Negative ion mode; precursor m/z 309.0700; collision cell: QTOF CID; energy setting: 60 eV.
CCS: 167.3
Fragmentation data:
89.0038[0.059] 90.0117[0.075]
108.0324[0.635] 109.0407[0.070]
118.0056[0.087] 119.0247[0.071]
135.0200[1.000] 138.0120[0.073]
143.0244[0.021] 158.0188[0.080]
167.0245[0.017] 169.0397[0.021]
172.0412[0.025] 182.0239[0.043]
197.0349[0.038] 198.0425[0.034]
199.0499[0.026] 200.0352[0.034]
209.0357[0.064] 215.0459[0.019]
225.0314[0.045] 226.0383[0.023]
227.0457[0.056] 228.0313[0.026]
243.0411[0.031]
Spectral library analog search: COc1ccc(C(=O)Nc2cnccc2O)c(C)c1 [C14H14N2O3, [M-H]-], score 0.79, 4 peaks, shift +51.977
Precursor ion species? [M-H]-
Monoisotopic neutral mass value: 310.0765
Neutral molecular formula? C14H12F2N2O4
Annotated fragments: 158.0188 C7H4F2O2-; 138.0120 C7H3FO2-; 135.0200 C6H3N2O2-; 119.0247 C6H3N2O-; 109.0407 C5H5N2O-
RDB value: 9
Canonical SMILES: c1cc(OC(F)F)c(OC)cc1C(=O)Nc1cnccc1O
